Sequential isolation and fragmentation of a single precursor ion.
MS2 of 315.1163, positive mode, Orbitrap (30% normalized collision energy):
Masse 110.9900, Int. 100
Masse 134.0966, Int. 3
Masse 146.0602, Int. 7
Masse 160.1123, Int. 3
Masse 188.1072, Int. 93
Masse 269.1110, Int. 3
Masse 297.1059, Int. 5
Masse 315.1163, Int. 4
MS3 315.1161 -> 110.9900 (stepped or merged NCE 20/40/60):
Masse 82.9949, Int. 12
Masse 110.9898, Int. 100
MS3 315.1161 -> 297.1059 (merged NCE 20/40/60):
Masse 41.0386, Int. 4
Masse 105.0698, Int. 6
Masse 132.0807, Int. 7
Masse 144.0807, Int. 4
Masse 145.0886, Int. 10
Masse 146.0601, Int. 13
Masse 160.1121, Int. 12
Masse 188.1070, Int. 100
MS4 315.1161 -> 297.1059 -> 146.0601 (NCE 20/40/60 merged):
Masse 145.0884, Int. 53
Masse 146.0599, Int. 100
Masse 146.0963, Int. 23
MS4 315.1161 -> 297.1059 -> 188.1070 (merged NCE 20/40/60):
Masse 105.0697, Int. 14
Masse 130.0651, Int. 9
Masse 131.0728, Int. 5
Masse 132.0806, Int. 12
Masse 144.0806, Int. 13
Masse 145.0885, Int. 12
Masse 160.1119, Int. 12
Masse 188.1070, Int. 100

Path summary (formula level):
C17H19N2O2S+ -(C12H16N2O)-> C5H3OS+
C17H19N2O2S+ -(H2O)-> C17H17N2OS+ -(C8H9NS)-> C9H8NO+
C17H19N2O2S+ -(H2O)-> C17H17N2OS+ -(C5H3NS)-> C12H14NO+
{"adduct": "[M+H]+", "formula": "C17H18N2O2S", "smiles": "Cc1cc(C)cc(N2CCC(NC(=O)c3cccs3)C2=O)c1"}
